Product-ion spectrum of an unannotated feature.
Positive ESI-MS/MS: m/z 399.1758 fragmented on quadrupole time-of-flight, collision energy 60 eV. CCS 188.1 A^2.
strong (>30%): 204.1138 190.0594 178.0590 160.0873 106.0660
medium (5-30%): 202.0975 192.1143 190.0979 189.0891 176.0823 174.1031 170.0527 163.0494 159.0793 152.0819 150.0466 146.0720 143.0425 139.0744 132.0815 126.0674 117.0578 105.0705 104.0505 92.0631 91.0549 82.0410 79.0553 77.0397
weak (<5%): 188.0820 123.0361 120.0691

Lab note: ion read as [M+H]+, so M = 399.1758 - 1.0073 = 398.1685 Da.
Formula: C17H21F3N6O2, +1.8 ppm, RDBE 9 (one of 114 candidates at 10 ppm).
Candidate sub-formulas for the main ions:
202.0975 C11H12N3O+, loss of C6H10F3N3O
190.0979 C10H12N3O+, loss of C7H10F3N3O
190.0594 C7H7F3N3+, loss of C10H15N3O2
178.0590 C6H7F3N3+, loss of C11H15N3O2
170.0527 C7H6F2N3+, loss of C10H16FN3O2
163.0494 C8H7N2O2+, loss of C9H15F3N4
160.0873 C9H10N3+, loss of C8H12F3N3O2
152.0819 C7H10N3O+, loss of C10H12F3N3O
150.0466 C7H5FN3+, loss of C10H17F2N3O2
Note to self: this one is c1(C2CC(O)C(CNc3nnc(C)cc3C(F)(F)F)C2)nnc2n1CCOC2, C17H21F3N6O2.
